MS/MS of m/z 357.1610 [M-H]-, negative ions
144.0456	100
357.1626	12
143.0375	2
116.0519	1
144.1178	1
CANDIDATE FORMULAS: C23H22N2O2 (+0.4 ppm), C15H32ClO5P (+1.9 ppm), C13H28FN2O6P (+3.8 ppm), C21H21F3N2 (+7.2 ppm), C11H22N10O2S (+9.7 ppm); 66 CHNOPSFCl formulas within 10 ppm
FORMULA: C23H22N2O2
PRECURSOR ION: C23H21N2O2-
FRAGMENTS: 144.0456 C9H6NO-
SMILES: c1ccc2cc(C(=O)N3CC(c4ccccc4)C4CCCC43)[nH]c(=O)c2c1
INSTRUMENT: Bruker timsTOF Pro 2
COLLISION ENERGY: 40 eV
CCS: 192.8
